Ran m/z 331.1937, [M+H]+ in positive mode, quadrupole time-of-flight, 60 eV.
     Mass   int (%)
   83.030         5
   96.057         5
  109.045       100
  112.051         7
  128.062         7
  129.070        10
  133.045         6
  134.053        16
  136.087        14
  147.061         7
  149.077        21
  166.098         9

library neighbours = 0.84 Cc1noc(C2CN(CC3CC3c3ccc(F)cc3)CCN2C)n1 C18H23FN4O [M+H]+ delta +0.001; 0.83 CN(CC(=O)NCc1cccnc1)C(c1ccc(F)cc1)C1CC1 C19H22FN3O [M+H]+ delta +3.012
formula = C18H23FN4O
fragments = 149.077 C10H10F+; 134.053 C9H7F+; 109.045 C7H6F+
diagnostic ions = 109.045 = fluorobenzyl
rdbe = 9
smiles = Cc1nnc(C2OCCC2CNC2CC(c3ccccc3F)C2)[nH]1
